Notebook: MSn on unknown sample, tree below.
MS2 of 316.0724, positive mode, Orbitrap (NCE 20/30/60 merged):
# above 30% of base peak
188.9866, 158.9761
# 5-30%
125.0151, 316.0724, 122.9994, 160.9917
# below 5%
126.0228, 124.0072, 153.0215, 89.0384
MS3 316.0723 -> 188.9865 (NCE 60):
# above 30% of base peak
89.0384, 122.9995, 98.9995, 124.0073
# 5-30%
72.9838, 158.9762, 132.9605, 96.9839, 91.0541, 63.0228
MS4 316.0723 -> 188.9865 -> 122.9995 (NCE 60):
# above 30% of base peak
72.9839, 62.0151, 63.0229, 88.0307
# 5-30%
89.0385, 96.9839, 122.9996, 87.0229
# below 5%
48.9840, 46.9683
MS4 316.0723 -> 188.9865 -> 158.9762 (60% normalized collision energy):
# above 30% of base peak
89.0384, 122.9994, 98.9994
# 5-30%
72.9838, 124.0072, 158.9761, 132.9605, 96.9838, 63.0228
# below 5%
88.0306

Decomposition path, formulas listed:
C12H16Cl2N5O+ -(C4H9N5)-> C8H7Cl2O+ -(CH3ClO)-> C7H4Cl+
C12H16Cl2N5O+ -(C4H9N5)-> C8H7Cl2O+ -(CH2O)-> C7H5Cl2+
Question: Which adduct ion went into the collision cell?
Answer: [M+H]+
Question: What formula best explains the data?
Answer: C12H15Cl2N5O
Question: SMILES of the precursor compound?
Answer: CCCn1nnc(NCc2cc(Cl)cc(Cl)c2OC)n1
